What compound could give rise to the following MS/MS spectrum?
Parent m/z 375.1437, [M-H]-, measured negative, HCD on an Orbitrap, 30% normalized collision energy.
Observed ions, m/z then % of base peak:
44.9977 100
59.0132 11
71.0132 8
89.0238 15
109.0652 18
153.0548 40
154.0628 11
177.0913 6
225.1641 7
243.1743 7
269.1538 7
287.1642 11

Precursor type [M-H]-; M(neutral) = 375.1437 + 1.0073 = 376.1510 Da.
The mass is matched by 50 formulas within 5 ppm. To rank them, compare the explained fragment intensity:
C21H25FO3S +0.4 ppm, 100%
C20H24O7 -3.3 ppm, 100%
C12H27F2N4O3PS +0.1 ppm, 98%
C11H23F3N6O3S +1.4 ppm, 98%
Candidate C20H24O7 preferred (-3.3 ppm, RDBE 9); candidates such as C21H25FO3S achieve the same coverage only with more heteroatom kinds.
Fragment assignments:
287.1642 C18H23O3-, loss of C2O4
269.1538 C18H21O2-, loss of C2H2O5
243.1743 C17H23O-, loss of C3O6
154.0628 C8H10O3-, loss of C12H13O4
153.0548 C8H9O3-, loss of C12H14O4
109.0652 C7H9O-, loss of C13H14O6
71.0132 C3H3O2-, loss of C17H20O5
59.0132 C2H3O2-, loss of C18H20O5; acetate or sugar cross-ring ion
44.9977 CHO2-, loss of C19H22O5
Substructure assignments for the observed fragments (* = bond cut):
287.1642 *C(C)=CC=CC1(C)OC(=O)C23CC=C(*)CCC2(O)C1CC3
154.0628 *OC(*)(C)C=CC=C(C)C(=O)O
153.0548 *OC(*)(C)C=CC=C(C)C(=O)O
On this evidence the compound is Demethoxydeacetoxypseudolaric acid b (C20H24O7), SMILES C1CC(C(=O)O)=CCC23CCC(C(C)(C=CC=C(C)C(=O)O)OC2=O)C13O.
What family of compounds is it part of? Lipids and lipid-like molecules > Prenol lipids
